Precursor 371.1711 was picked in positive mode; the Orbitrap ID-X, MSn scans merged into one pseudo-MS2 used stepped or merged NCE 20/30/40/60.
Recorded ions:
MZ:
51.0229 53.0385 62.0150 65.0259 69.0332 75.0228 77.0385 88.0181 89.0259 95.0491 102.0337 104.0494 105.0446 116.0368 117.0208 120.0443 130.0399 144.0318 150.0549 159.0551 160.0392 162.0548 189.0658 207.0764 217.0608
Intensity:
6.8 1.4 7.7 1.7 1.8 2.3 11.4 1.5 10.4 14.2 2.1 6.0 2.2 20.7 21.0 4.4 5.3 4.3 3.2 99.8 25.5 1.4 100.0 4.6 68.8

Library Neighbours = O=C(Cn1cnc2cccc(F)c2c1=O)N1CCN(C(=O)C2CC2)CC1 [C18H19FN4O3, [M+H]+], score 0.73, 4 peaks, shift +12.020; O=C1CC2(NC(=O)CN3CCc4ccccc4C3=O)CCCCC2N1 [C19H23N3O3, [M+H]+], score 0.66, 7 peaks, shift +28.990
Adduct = [M+H]+
Neutral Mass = 370.1641
Formula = C19H22N4O4
Smiles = COc1ccc2c(=O)n(CC(=O)N3CCN(C(=O)C4CC4)CC3)cnc2c1
